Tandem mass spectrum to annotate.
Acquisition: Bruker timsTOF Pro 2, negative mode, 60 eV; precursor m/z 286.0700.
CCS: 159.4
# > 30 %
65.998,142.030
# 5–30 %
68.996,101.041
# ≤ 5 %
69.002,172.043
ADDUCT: [M-H]-
FORMULA: C13H12F3NO3
SMILES: c1cccc(C(NC(=O)C2CC2C(=O)O)C(F)(F)F)c1
NAME: 2-[(2,2,2-trifluoro-1-phenylethyl)carbamoyl]cyclopropane-1-carboxylic acid
